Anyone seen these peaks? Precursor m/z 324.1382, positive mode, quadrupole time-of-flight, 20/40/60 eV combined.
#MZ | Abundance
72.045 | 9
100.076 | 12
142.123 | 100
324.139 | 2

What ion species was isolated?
[M+H]+
Determine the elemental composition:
C15H21N3O3S
Deduced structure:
O=C(CCCNS(=O)(=O)c1ccccc1C#N)N(CC)CC
Compound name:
4-(2-cyanobenzenesulfonamido)-N,N-diethylbutanamide
